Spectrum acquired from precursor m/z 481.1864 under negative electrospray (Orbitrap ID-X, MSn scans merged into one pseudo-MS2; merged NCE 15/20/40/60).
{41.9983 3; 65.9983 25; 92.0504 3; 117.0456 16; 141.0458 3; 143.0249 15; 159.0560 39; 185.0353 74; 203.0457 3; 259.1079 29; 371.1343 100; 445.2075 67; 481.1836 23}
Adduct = [M+Cl]-
Neutral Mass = 446.2165
Formula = C22H30N4O6
Fragments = 445.2075 C22H29N4O6-; 371.1343 C18H19N4O5-; 185.0353 C10H5N2O2-
Smiles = CC(C)(C)OC(=O)Nc1ccc(-c2cc(C(=O)NCCCCCCC(=O)NO)no2)cc1
